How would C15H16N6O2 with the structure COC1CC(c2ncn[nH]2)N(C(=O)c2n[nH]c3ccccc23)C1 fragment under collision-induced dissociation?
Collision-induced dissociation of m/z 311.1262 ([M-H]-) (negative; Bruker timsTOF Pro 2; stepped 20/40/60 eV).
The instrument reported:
peak_mz:108.0572 | i:12 | id:C5H6N3- / peak_mz:117.0464 | i:24 | id:C7H5N2- / peak_mz:118.0427 | i:4 | id:C6H4N3- / peak_mz:135.0678 | i:8 | id:C6H7N4- / peak_mz:150.0677 | i:2 | id:C7H8N3O- / peak_mz:160.0518 | i:19 | id:C8H6N3O- / peak_mz:167.0941 | i:15 | id:C7H11N4O- / peak_mz:193.0731 | i:3 | id:C8H9N4O2- / peak_mz:236.0944 | i:3 / peak_mz:242.0937 | i:3 | id:C13H12N3O2- /
peak_mz:279.1000 | i:6 | id:C14H11N6O- / peak_mz:311.1263 | i:100 | id:C15H15N6O2-
CCS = 171.6
